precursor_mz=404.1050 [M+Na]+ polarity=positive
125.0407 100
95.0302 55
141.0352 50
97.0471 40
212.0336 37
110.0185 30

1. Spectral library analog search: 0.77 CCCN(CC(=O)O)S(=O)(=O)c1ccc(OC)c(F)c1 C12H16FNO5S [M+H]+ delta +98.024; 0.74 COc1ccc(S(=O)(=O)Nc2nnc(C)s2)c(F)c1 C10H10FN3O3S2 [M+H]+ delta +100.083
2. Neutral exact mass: 381.1159
3. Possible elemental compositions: C17H20FN3O4S (-0.2 ppm), C15H22F2NO6P (+1.3 ppm), C20H22ClF2NS (+7.4 ppm), C19H18F3NO4 (-7.9 ppm), C14H24ClN3O5S (+8.6 ppm); 126 CHNOPSFCl formulas within 10 ppm
4. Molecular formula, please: C17H20FN3O4S
5. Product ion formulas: 125.0407 C7H6FO+; 95.0302 C6H4F+
6. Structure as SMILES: COc1ccc(S(=O)(=O)NC2(c3noc(C4CC4)n3)CCCC2)cc1F
7. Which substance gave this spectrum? N-[1-(5-cyclopropyl-1,2,4-oxadiazol-3-yl)cyclopentyl]-3-fluoro-4-methoxybenzene-1-sulfonamide
8. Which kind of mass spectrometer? Bruker timsTOF Pro 2
9. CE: 60 eV
10. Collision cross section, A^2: 197.0
